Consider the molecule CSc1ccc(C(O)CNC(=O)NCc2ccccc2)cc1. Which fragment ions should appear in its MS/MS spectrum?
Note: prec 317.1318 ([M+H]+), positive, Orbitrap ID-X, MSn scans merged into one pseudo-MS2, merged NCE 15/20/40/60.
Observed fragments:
> 30 %: 118.065 [C8H8N+], 119.073 [C8H9N+], 166.068 [C9H12NS+]. 5–30 %: 65.038, 91.054 [C7H7+], 104.049 [C7H6N+], 299.121 [C17H19N2OS+]. ≤ 5 %: 92.062 [C7H8+], 117.057 [C8H7N+].
